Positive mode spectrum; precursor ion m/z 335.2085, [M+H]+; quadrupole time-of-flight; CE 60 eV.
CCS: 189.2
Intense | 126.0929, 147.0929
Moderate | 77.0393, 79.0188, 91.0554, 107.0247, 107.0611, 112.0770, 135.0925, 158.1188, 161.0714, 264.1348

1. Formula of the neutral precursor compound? C17H26N4O3
2. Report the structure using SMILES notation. NC(=O)c1cc2n(n1)CC1(CCN(CCOCC3CC3)CC1)OC2
